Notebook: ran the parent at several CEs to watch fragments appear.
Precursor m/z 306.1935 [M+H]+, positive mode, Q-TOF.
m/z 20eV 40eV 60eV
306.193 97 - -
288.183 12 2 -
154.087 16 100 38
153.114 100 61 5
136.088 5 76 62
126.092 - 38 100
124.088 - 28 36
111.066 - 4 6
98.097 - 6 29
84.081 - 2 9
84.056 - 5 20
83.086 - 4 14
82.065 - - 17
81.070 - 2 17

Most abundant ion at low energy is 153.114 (C7H13N4+); at high energy it is 126.092 (C7H12NO+).
- Major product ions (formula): 288.183 C15H22N5O+; 154.087 C8H12NO2+; 153.114 C7H13N4+; 136.088 C7H10N3+; 126.092 C7H12NO+; 124.088 C6H10N3+; 98.097 C6H12N+; 84.056 C3H6N3+
- Give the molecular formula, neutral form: C15H23N5O2
- SMILES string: Cc1nnc(CNC(=O)CC2CCCCNC2=O)n1C1CC1
